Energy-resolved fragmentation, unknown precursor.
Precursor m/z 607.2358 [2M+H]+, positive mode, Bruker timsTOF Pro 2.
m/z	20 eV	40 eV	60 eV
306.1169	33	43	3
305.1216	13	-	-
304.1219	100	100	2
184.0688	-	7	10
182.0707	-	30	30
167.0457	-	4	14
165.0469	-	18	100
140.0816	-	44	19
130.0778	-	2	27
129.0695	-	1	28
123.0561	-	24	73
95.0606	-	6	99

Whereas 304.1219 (C16H19ClN3O+) is the most intense fragment under gentle conditions, 165.0469 (C10H10Cl+) prevails under harsh ones.
Q: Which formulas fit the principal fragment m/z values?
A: 304.1219 C16H19ClN3O+; 165.0469 C10H10Cl+; 140.0816 C6H10N3O+; 130.0778 C10H10+; 129.0695 C10H9+; 123.0561 C6H7N2O+; 95.0606 C5H7N2+
Q: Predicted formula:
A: C16H18ClN3O
Q: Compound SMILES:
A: c1ccc(Cl)c(C2(CNC(=O)Cc3cc(C)[nH]n3)CC2)c1
Q: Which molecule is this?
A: N-{[1-(2-chlorophenyl)cyclopropyl]methyl}-2-(5-methyl-1H-pyrazol-3-yl)acetamide
